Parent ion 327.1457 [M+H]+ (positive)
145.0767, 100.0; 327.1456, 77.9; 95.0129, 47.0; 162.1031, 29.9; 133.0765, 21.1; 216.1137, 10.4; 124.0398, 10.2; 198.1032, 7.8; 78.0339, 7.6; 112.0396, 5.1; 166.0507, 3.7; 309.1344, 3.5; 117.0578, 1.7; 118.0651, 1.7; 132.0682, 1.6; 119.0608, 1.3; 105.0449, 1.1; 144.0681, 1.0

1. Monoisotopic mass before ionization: 326.1379
2. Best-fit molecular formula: C17H18N4O3
3. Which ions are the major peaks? 162.1031 C9H12N3+; 145.0767 C9H9N2+; 95.0129 C5H3O2+
4. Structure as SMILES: N(CCc1cn2ccccc2n1)C(=O)CCNC(=O)c1ccco1
5. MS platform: Bruker timsTOF Pro 2
6. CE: stepped 20/40/60 eV
7. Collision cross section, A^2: 173.2
